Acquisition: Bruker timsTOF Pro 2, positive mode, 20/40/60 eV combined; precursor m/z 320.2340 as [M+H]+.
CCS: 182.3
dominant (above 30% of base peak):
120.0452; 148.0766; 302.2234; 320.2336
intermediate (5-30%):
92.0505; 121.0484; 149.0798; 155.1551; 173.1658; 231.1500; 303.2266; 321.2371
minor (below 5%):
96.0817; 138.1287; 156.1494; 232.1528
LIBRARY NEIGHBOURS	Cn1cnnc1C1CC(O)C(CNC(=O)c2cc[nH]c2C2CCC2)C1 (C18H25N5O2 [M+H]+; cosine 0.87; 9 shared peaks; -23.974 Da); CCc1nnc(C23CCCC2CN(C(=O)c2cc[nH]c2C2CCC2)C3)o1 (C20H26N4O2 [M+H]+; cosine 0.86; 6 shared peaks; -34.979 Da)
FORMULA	C18H29N3O2
GROUPS	amide; alcohol; tertiary amine; piperidine
SMILES	CC(C)N1CCC(O)(CNC(=O)c2cc[nH]c2C2CCC2)CC1
